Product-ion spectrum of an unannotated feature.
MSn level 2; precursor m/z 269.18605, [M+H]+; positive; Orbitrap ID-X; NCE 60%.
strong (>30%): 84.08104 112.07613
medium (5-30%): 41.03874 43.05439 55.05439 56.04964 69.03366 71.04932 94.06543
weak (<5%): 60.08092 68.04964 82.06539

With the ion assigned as [M+H]+, the free molecule has mass 269.18605 - 1.0073 = 268.1788.
6 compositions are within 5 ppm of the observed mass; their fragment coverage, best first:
C14H24N2O3 +0.3 ppm, 100%
C7H24N8OS -2.3 ppm, 53%
C8H25N6O2P +4.1 ppm, 53%
C12H26F2N2S +1.1 ppm, 48%
C9H25ClN6O +3.5 ppm, 9%
Looks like C14H24N2O3 is the answer: fragments fit, +0.3 ppm, RDBE 4.
Main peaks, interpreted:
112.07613 C6H10NO+, loss of C8H15NO2
84.08104 C5H10N+, loss of C9H15NO3; tetrahydropyridinium (piperidine type)
71.04932 C4H7O+, loss of C10H18N2O2
43.05439 C3H7+, loss of C11H18N2O3
41.03874 C3H5+, loss of C11H20N2O3
Fragmentation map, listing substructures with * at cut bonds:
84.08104 *C1CCN(*)CC1
71.04932 *C1CCOC1
Hence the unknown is C1CC(C(=O)NCCC)CCN1C(=O)C1CCOC1, corresponding to C14H24N2O3.
